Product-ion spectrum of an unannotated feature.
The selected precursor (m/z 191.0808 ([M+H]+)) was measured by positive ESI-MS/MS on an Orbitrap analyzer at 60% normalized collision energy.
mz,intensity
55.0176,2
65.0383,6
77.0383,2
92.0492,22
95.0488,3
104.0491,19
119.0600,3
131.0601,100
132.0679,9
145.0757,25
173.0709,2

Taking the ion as [M+H]+, the neutral mass is 191.0808 - 1.0073 = 190.0735 Da.
Neutral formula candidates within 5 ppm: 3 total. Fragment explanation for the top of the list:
C5H11ClN6 +0.8 ppm, 3%
C5H10F4N2O +3.1 ppm, 0%
C10H10N2O2 -3.7 ppm, 100%
m/z 131.0601 is explained by C10H10N2O2 as C8H7N2+; no subformula of C5H11ClN6 matches it.
The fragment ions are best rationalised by C10H10N2O2 (delta -3.7 ppm, RDBE 7).
What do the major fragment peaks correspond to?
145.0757 C9H9N2+, loss of formic acid (or H2O + CO) (CH2O2)
132.0679 C8H8N2+, loss of C2H3O2
131.0601 C8H7N2+, loss of acetic acid (C2H4O2)
119.0600 C7H7N2+, loss of C3H4O2
Record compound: Procodazole [C10H10N2O2] O=C(O)CCc1nc2ccccc2[nH]1
